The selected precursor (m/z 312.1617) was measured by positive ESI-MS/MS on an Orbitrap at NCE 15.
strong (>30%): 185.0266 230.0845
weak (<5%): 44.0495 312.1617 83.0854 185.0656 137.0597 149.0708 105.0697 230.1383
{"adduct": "[M+H]+", "candidate_formulas": "C11H26ClN5OS (-0.8 ppm), C9H22FN7O2S (+1.5 ppm), C16H25NO3S (-3.5 ppm), C13H27Cl2N3O (+4.2 ppm), C12H27ClN3O2P (+4.8 ppm); 13 CHNOPSFCl formulas within 5 ppm", "formula": "C16H25NO3S", "smiles": "N(CC)(C1CCCCC1)S(=O)(=O)c1ccc(OCC)cc1"}
